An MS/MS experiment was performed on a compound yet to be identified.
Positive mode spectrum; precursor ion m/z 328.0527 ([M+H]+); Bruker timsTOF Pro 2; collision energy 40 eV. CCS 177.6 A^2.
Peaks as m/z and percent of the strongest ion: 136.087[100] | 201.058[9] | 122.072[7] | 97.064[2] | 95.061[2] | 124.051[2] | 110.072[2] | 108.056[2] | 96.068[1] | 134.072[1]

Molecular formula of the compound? C13H14ClN3O3S. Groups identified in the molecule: sulfone; benzene ring; aryl chloride. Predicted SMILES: O=S1(=O)CCc2nnc(COc3ccc(Cl)cc3)n2CC1.
